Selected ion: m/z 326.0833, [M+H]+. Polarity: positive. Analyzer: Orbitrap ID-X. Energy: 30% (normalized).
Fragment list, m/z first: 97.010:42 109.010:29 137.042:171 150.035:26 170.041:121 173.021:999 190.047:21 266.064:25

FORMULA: C16H14F3NOS
SMILES: O=C(NCC1(c2cccs2)CC1)c1ccccc1C(F)(F)F
